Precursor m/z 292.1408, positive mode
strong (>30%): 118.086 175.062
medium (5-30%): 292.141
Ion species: [M+H]+. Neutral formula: C13H17N5O3. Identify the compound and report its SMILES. n12cc(NC(=O)N3CC(O)CC3CO)ccc1nc(C)n2. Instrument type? Orbitrap ID-X. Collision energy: NCE 20%.
